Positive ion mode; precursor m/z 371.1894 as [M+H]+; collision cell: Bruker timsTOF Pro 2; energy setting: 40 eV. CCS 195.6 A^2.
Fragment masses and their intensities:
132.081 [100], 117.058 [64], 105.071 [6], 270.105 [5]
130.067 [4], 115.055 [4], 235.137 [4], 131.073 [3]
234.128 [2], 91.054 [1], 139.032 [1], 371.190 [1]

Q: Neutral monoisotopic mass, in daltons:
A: 370.1812
Q: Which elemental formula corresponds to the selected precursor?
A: C22H28ClN2O+
Q: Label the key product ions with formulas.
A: 270.105 C17H17ClN+; 132.081 C9H10N+; 130.067 C9H8N+; 117.058 C8H7N+; 105.071 C8H9+
Q: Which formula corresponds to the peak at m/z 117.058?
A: C8H7N+
Q: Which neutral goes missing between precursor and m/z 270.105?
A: C5H11NO
Q: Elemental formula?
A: C22H27ClN2O
Q: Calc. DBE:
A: 10
Q: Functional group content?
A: alcohol; tertiary amine; aniline nitrogen; benzene ring; piperidine; aryl chloride
Q: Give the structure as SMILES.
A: OC1CCN(Cc2cccc(NC3CC(c4ccccc4Cl)C3)c2)CC1
